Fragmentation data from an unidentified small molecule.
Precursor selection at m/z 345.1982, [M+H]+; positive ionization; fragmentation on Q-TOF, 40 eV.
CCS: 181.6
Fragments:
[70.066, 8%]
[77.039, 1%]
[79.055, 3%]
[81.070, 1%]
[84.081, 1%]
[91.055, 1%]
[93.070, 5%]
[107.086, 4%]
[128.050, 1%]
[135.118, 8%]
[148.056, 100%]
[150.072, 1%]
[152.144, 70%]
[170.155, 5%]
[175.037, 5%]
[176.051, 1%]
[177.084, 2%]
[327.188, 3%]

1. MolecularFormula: C20H25FN2O2
2. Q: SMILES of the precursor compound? O=C(Cc1c[nH]c2cc(F)ccc12)N1CCCC1C1CCCCC1O
